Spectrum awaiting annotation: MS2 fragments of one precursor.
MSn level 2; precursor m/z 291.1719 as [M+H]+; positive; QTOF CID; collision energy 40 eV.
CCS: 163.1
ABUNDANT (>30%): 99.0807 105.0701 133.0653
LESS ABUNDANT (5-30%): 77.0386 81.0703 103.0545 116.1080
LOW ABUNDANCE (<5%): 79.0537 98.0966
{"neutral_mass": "290.1630", "precursor_ion": "C16H23N2O3+", "fragments": "133.0653 C9H9O+, 116.1080 C6H14NO+, 105.0701 C8H9+, 99.0807 C6H11O+, 81.0703 C6H9+", "diagnostic_ions": "77.0386 = phenyl", "formula": "C16H22N2O3", "rdbe": "7", "groups": "urea, benzene ring", "smiles": "c12ccccc1OCCC2NC(=O)NC(C)C1CCCO1"}
